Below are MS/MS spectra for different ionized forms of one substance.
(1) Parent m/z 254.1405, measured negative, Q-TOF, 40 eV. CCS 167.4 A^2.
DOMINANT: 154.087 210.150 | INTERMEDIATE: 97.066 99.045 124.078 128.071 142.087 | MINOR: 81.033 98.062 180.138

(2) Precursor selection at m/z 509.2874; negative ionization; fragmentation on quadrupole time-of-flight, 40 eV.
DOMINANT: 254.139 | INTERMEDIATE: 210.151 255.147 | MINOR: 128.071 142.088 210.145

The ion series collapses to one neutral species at 255.1478 from 254.1405 as [M-H]-, 255.1473 from 509.2874 as [2M-H]-.
Neutral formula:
C13H21NO4
Fragment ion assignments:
from the [M-H]- precursor, 210.150 C12H20NO2-; 154.087 C8H12NO2-; 142.087 C7H12NO2-; 128.071 C6H10NO2-; 99.045 C5H7O2-
Deduced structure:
CC1CCC(C(=O)O)CN1C(=O)C1CCCOC1
